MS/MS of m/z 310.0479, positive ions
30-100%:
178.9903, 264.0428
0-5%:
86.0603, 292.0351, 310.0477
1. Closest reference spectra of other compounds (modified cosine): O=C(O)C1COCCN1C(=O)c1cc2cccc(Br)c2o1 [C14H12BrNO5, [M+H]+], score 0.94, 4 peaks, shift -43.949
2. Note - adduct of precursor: [M+H]+
3. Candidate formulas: C14H12ClNO5 (+0.7 ppm), C15H7N3O5 (+6.6 ppm), C11H11F3NO4P (+9.2 ppm), C9H8N7O4P (+10.0 ppm); 72 CHNOPSFCl formulas within 10 ppm
4. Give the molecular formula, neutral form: C14H12ClNO5
5. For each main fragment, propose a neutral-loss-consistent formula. 264.0428 C13H11ClNO3+; 178.9903 C9H4ClO2+; 86.0603 C4H8NO+
6. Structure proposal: c1cc2oc(C(=O)N3CCOCC3C(=O)O)cc2cc1Cl
7. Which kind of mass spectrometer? Bruker timsTOF Pro 2
8. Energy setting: 20 eV
9. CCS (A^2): 168.2
